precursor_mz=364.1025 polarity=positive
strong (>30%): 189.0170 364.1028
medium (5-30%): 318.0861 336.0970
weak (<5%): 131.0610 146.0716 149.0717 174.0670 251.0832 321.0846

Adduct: [M+H]+
Neutral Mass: 363.0943
Formula: C16H12F3N5O2
Fragments: 189.0170 C8H4F3O2+
Groups: amide, benzene ring, trifluoromethyl
Smiles: Cc1ccc(-n2cnnn2)cc1NC(=O)c1ccc(OC(F)(F)F)cc1
Instrument: Bruker timsTOF Pro 2
Collision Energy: 20 eV
Ccs: 192.6
